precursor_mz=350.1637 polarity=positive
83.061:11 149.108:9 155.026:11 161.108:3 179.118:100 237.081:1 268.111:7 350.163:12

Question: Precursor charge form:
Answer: [M+H]+
Question: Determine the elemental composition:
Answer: C18H24ClN3O2
Question: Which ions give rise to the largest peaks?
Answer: 268.111 C14H19ClNO2+, 179.118 C10H15N2O+, 161.108 C10H13N2+, 155.026 C8H8ClO+, 149.108 C9H13N2+, 83.061 C4H7N2+
Question: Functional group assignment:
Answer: methoxy; secondary amine; benzene ring; imidazole; aryl chloride
Question: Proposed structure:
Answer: COc1ccc(CNC(c2nccn2C)C2CCOCC2)cc1Cl
Question: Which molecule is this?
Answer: [(3-chloro-4-methoxyphenyl)methyl][(1-methyl-1H-imidazol-2-yl)(oxan-4-yl)methyl]amine
Question: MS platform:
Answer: Bruker timsTOF Pro 2
Question: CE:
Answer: 20 eV
Question: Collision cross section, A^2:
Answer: 179.2
